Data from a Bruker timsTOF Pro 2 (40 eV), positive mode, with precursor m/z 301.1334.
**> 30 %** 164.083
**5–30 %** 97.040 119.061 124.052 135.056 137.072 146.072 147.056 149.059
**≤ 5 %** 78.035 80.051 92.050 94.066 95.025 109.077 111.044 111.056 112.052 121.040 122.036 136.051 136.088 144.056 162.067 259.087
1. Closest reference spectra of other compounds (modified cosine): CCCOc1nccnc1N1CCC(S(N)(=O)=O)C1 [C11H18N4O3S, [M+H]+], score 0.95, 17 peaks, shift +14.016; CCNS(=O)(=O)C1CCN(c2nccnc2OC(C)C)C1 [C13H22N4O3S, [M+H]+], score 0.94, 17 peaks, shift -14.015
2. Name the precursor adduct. [M+H]+
3. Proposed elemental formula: C12H20N4O3S
4. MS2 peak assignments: 164.083 C8H10N3O+; 147.056 C8H7N2O+; 135.056 C7H7N2O+
5. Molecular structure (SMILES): CNS(=O)(=O)C1CCN(c2nccnc2OC(C)C)C1
6. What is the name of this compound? N-methyl-1-[3-(propan-2-yloxy)pyrazin-2-yl]pyrrolidine-3-sulfonamide
